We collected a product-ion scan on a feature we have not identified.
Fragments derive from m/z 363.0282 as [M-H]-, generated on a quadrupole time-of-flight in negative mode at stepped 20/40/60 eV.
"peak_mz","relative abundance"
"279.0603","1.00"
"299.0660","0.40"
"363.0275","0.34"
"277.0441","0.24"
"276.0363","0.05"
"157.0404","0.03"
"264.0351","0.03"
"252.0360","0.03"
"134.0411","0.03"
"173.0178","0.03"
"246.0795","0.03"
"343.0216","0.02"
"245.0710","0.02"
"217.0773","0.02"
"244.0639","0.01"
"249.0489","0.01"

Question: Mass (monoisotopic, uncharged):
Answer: 364.0352
Question: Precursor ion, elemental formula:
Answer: C16H12FN2O3S2-
Question: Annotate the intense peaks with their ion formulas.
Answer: 299.0660 C16H12FN2OS-, 277.0441 C16H9N2OS-
Question: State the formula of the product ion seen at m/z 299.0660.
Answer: C16H12FN2OS-
Question: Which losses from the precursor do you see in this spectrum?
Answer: O2S (sulfur dioxide) to 299.0660
Question: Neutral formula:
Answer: C16H13FN2O3S2
Question: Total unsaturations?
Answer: 11
Question: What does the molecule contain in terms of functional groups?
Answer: sulfone, benzene ring, thiophene, pyrimidine, aryl fluoride
Question: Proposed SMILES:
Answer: O=c1[nH]c(Cc2ccccc2F)nc2sc3c(c12)CCS(=O)(=O)C3
